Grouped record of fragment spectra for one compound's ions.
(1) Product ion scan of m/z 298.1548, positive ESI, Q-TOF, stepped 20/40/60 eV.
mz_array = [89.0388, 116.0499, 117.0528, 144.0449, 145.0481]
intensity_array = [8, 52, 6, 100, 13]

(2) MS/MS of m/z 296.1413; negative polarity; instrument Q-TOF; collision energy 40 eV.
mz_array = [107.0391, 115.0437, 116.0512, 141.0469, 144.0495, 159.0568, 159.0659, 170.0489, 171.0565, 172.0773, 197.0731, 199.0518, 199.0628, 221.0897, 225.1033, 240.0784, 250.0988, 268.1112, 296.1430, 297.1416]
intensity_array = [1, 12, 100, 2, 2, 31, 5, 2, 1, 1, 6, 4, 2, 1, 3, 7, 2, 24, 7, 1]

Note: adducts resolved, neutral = 297.1475 from 298.1548 as [M+H]+, 297.1486 from 296.1413 as [M-H]-.
{"formula": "C17H19N3O2", "fragments": "from the [M+H]+ precursor, 144.0449 C9H6NO+; 116.0499 C8H6N+", "smiles": "O=C1CCC(NC(=O)c2ccc3cc[nH]c3c2)C2(CCC2)N1"}
